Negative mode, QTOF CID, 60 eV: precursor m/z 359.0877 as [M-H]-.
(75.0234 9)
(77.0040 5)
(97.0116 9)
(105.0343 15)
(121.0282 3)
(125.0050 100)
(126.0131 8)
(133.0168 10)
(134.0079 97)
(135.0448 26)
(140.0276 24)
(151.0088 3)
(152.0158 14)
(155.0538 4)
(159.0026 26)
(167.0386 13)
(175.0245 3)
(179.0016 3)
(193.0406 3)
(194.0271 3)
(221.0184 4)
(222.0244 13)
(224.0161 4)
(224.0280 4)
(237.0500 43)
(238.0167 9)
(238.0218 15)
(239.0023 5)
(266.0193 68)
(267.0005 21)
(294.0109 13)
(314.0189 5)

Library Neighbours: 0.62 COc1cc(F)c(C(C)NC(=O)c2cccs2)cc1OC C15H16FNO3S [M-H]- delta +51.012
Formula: C18H17FN2O3S
Smiles: C(C)(NC(=O)c1ccc2ncsc2c1)c1cc(OC)c(OC)cc1F
Name: N-[1-(2-fluoro-4,5-dimethoxyphenyl)ethyl]-1,3-benzothiazole-6-carboxamide
